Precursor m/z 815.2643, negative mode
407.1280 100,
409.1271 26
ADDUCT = [2M-H]-
FORMULA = C22H21ClN4O2
INSTRUMENT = Bruker timsTOF Pro 2
COLLISION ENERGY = 40 eV
CCS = 270.2
